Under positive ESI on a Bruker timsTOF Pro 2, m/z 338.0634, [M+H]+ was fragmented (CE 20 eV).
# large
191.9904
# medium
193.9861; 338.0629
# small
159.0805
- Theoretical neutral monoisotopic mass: 337.0555
- Formulas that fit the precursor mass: C14H15N3O3S2 (+1.9 ppm), C14H9F6NO2 (+7.0 ppm), C8H11F4N3O7 (+8.3 ppm), C8H20ClN3O5S2 (+8.4 ppm); 97 CHNOPSFCl formulas within 10 ppm
- Which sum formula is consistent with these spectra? C14H15N3O3S2
- Proposed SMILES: NS(=O)(=O)c1cnc(N2CC=C(c3ccc(O)cc3)CC2)s1
